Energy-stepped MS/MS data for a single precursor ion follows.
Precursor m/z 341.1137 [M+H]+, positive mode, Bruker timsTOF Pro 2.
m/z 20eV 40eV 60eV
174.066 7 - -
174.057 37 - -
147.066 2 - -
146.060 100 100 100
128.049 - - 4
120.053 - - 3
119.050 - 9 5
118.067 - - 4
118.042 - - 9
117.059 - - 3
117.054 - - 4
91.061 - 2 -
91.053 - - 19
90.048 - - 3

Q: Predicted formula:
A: C18H16N2O5
Q: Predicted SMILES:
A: O=C(O)COc1cccc(NC(=O)CN2Cc3ccccc3C2=O)c1
